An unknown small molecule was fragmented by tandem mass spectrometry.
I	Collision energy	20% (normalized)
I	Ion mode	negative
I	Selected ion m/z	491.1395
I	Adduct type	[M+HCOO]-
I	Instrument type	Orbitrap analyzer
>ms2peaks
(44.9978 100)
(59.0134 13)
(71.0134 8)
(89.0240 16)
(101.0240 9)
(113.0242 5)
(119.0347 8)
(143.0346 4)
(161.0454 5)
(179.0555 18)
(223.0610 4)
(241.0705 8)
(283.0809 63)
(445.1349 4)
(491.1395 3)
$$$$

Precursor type [M+HCOO]-; M(neutral) = 491.1395 - 44.9982 = 446.1413 Da.
The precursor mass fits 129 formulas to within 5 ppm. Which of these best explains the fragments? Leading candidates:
C18H21F3N4O6 0.0 ppm, 100%
C16H18N10O6 +0.5 ppm, 100%
C20H27FO8S +0.5 ppm, 100%
C19H26O12 -2.5 ppm, 100%
Result: C19H26O12 (-2.5 ppm, RDBE 7). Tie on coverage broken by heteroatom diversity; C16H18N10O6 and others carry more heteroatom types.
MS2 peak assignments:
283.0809 C13H15O7-, loss of C7H12O7
179.0555 C6H11O6-, loss of C14H16O8
89.0240 C3H5O3-, loss of C17H22O11
59.0134 C2H3O2-, loss of C18H24O12; acetate or sugar cross-ring ion
44.9978 CHO2-, loss of C19H26O12
Fragment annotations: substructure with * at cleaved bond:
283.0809 *OC1OC=C(C(=O)OC)C2C(O)C=C(COC(C)=O)C12
179.0555 *OC1OC(CO)C(O)C(O)C1O
Output: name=Daphylloside; formula=C19H26O12; smiles=COC(=O)C1=COC(OC2OC(CO)C(O)C(O)C2O)C2C(COC(C)=O)=CC(O)C12
To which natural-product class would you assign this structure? Terpenoids; Monoterpenoids; Iridoids monoterpenoids
Typical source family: Rubiaceae
